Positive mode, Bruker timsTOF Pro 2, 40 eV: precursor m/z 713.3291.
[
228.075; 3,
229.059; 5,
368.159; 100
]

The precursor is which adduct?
[2M+Na]+
What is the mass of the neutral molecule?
345.1689
Which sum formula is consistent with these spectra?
C18H23N3O4
Groups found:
carboxylic acid; amide; benzene ring; imidazole
Output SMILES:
Cn1c(=O)n(CC(=O)NC2(C)CCCCC2C(=O)O)c2ccccc21
